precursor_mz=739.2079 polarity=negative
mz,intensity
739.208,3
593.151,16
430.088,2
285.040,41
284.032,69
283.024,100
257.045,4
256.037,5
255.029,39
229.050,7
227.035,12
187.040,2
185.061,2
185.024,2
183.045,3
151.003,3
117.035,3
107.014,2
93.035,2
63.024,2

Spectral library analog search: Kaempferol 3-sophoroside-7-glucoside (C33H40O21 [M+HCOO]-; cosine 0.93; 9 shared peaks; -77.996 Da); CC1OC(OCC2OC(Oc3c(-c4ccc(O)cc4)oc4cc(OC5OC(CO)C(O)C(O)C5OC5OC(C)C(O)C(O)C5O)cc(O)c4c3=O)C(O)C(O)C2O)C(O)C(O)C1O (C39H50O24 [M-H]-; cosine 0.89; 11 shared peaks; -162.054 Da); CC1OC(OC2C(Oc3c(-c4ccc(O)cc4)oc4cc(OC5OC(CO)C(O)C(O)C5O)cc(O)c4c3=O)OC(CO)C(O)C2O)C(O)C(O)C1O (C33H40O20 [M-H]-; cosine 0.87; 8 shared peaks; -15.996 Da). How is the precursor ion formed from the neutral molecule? [M-H]-. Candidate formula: C33H40O19. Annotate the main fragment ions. 593.151 C27H29O15-, 285.040 C15H9O6-, 284.032 C15H8O6-, 283.024 C15H7O6-, 257.045 C14H9O5-, 256.037 C14H8O5-, 255.029 C14H7O5-, 151.003 C7H3O4-. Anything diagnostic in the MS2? 151.003 = flavonoid A-ring RDA ion (1,3A-). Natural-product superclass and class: Shikimates and Phenylpropanoids / Flavonoids / Flavonols. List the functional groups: phenol, alcohol, glycoside, benzene ring. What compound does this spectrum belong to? Robinin. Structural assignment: CC1OC(OCC2OC(Oc3c(-c4ccc(O)cc4)oc4cc(OC5OC(C)C(O)C(O)C5O)cc(O)c4c3=O)C(O)C(O)C2O)C(O)C(O)C1O. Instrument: Orbitrap ID-X, MSn scans merged into one pseudo-MS2. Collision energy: stepped or merged NCE 20/30/40/60.
